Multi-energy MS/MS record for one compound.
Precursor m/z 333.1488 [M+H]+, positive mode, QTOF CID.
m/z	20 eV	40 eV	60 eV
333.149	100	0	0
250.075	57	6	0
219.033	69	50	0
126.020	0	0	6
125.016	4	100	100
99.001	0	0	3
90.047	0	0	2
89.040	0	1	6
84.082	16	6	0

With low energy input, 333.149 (C17H22ClN4O+) is the prominent product ion; with high energy input, 125.016 (C7H6Cl+) is.
- Proposed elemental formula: C17H21ClN4O
- Give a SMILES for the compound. CN(C(=O)c1cnn(Cc2ccccc2Cl)c1)C1CCNCC1
